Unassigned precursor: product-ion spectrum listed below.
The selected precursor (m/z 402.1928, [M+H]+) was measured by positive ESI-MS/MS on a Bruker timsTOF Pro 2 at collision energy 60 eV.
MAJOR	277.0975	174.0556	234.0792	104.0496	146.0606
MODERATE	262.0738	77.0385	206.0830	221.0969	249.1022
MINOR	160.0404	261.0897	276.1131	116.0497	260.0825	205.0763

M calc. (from [M+H]+): 402.1928 - 1.0073 = 401.1855 Da
Tolerance 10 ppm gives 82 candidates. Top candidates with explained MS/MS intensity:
C14H25FN9O2P +0.6 ppm, 98%
C23H23N5O2 +0.9 ppm, 100%
C19H28FNO7 +1.4 ppm, 97%
C18H24ClN9 +3.0 ppm, 100%
The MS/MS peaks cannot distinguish C23H23N5O2 from C18H24ClN9. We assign C23H23N5O2 (+0.9 ppm error, RDBE 15).
How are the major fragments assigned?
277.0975 C17H13N2O2+, loss of C6H11N3
276.1131 C17H14N3O+, loss of C6H10N2O
249.1022 C16H13N2O+, loss of C7H11N3O
206.0830 C14H10N2+, loss of C9H14N3O2
77.0385 C6H5+, loss of C17H19N5O2; phenyl
Result: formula C23H23N5O2, SMILES COc1ccc(-c2nn(-c3ccccc3)cc2C(=O)NCCCn2ccnc2)cc1
